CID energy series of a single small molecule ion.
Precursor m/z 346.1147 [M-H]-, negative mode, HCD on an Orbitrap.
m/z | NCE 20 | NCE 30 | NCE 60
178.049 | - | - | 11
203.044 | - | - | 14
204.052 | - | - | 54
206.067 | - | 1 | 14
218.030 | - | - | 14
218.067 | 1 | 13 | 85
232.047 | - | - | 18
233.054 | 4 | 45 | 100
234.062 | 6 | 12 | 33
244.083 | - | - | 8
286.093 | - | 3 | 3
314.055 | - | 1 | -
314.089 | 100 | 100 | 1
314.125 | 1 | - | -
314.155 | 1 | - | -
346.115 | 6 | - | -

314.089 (C14H12N5O4-) is most intense at low collision energy but is overtaken by 233.054 (C9H7N5O3-) at high collision energy.
1. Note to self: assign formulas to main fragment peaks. 314.089 C14H12N5O4-, 234.062 C9H8N5O3-, 233.054 C9H7N5O3-, 232.047 C9H6N5O3-, 218.067 C9H8N5O2-, 206.067 C8H8N5O2-, 204.052 C8H6N5O2-, 178.049 C7H6N4O2-
2. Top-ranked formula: C15H17N5O5
3. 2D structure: O=c1n(C)c(=O)c2c(nc(NCc3ccco3)n2CC(=O)OC)n1C
